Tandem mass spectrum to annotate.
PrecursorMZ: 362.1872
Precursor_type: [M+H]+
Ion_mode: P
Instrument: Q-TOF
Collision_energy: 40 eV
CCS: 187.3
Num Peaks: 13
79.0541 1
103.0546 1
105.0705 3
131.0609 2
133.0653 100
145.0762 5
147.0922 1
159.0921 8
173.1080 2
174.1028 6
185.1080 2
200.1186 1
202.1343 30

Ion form [M+H]+; neutral M computed as 362.1872 - 1.0073 = 361.1799.
Considering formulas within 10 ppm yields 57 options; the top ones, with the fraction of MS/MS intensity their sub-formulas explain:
C19H24FN3O3 -0.7 ppm, 100%
C22H23N3O2 +2.5 ppm, 99%
C15H20FN9O +6.8 ppm, 100%
Equal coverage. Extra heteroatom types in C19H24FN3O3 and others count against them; C22H23N3O2 stands (+2.5 ppm, RDBE 13).
Formulas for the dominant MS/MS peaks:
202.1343 C12H16N3+, loss of C10H8O2
174.1028 C10H12N3+, loss of C12H12O2
159.0921 C10H11N2+, loss of C12H13NO2
145.0762 C9H9N2+, loss of C13H15NO2
133.0653 C9H9O+, loss of C13H15N3O
Compound: 2-{4-[2-(2,3-dihydro-1-benzofuran-5-yl)acetyl]-1,4-diazepan-1-yl}benzonitrile. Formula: C22H23N3O2. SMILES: N#Cc1ccccc1N1CCCN(C(=O)Cc2ccc3c(c2)CCO3)CC1.
